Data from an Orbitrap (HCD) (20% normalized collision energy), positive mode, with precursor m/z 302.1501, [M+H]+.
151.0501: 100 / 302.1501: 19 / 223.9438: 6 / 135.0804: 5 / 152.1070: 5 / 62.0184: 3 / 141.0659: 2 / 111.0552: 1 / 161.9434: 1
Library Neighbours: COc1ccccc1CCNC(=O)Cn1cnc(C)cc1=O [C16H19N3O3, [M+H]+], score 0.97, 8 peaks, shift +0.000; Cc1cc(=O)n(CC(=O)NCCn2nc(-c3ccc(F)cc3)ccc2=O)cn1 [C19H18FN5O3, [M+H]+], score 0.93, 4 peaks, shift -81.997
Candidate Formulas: C16H19N3O3 (+0.6 ppm), C9H19N9OS (-1.7 ppm), C10H25Cl2N5O (-2.6 ppm), C13H20FN3O4 (-3.2 ppm), C13H26ClF2NS (-4.8 ppm); 16 CHNOPSFCl formulas within 5 ppm
Formula: C16H19N3O3
Precursor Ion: C16H20N3O3+
Fragments: 152.1070 C9H14NO+, 151.0501 C7H7N2O2+, 135.0804 C9H11O+
Groups: amide; methoxy; benzene ring; pyrimidine
Smiles: COc1ccc(CCNC(=O)Cn2cncc(C)c2=O)cc1
